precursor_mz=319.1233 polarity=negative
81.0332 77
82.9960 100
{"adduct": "[M-H]-", "candidate_formulas": "C15H20N4O2S (-0.4 ppm), C10H23F3N4S2 (-3.3 ppm), C12H21FN4O3S (-3.9 ppm), C10H15F3N8O (-4.7 ppm); 24 CHNOPSFCl formulas within 5 ppm", "formula": "C15H20N4O2S", "precursor_ion": "C15H19N4O2S-", "groups": "urea; thiophene; pyrazole", "smiles": "O=C(NCc1cccs1)Nc1cnn(CC2CCCCO2)c1", "instrument": "Orbitrap ID-X", "collision_energy": "NCE 60%"}
